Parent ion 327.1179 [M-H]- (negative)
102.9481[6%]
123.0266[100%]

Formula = C18H20N2O2S
Smiles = O(C)c1cc(C=NNC(=O)CSc2ccccc2C)ccc1C
Instrument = Orbitrap ID-X
Collision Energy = NCE 60
